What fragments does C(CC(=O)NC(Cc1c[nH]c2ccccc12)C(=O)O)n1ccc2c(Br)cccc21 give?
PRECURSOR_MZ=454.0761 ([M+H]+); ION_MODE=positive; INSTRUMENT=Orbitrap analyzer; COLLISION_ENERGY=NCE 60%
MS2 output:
207.976:100 130.065:44 146.060:28 159.092:20 129.057:16 132.081:14 170.060:11 188.071:11
